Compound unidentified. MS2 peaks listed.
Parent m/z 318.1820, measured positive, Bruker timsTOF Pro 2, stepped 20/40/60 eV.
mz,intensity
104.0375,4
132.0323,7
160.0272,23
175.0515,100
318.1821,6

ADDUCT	[M+H]+
FORMULA	C17H23N3O3
SMILES	COc1cccn2ncc(C(=O)NC(C)(C)C3CCCCO3)c12
NAME	4-methoxy-N-[2-(oxan-2-yl)propan-2-yl]pyrazolo[1,5-a]pyridine-3-carboxamide
